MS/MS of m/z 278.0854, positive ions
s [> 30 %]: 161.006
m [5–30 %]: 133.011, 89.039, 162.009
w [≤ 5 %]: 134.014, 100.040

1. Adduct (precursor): [M+H]+
2. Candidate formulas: C9H18F3NOS2 (-0.2 ppm), C11H16FNO4S (-1.0 ppm), C14H15NO3S (+3.1 ppm), C11H14ClF2N3O (-4.4 ppm), C11H19NO3S2 (-9.1 ppm); 29 CHNOPSFCl formulas within 10 ppm
3. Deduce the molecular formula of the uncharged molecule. C14H15NO3S
4. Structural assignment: COC1CN(C(=O)c2csc3ccccc23)CC1O
5. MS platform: Bruker timsTOF Pro 2
6. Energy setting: 40 eV
